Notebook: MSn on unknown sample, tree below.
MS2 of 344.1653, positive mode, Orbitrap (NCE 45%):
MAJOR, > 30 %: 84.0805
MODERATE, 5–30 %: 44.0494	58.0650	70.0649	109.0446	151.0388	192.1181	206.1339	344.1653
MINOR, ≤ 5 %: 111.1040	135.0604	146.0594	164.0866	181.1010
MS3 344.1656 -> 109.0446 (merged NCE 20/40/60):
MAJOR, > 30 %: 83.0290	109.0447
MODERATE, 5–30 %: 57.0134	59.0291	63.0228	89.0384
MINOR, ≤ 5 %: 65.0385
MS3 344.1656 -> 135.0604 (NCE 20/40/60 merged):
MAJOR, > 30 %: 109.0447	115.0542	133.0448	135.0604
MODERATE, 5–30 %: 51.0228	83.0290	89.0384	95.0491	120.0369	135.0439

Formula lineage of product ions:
C20H23FNO3+ -(C13H17NO3)-> C7H6F+
C20H23FNO3+ -(C11H15NO3)-> C9H8F+
Q: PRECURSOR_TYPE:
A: [M+H]+
Q: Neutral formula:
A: C20H22FNO3
Q: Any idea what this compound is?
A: N-Methylparoxetine
Q: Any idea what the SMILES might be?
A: c1cc(C2CCN(C)CC2COc2ccc3c(c2)OCO3)ccc1F
